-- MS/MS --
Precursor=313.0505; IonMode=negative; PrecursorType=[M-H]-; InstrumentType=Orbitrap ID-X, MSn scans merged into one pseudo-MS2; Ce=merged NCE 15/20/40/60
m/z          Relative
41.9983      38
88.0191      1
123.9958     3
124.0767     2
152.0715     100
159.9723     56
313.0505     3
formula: C14H16Cl2N2O2
name: Lu AF21934
smiles: NC(=O)C1CCCCC1C(=O)Nc1ccc(Cl)c(Cl)c1
